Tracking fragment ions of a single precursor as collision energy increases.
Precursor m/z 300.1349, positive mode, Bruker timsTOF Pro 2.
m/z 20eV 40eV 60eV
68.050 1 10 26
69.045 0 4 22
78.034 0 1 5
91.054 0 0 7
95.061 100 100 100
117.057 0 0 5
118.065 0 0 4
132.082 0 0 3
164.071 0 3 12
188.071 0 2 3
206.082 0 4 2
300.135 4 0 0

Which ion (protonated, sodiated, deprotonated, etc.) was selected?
[M+H]+
Which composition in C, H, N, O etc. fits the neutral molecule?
C16H17N3O3
Structure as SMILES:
C1CC(=O)N(C)c2ccc(C(=O)OCCc3cn[nH]c3)cc21
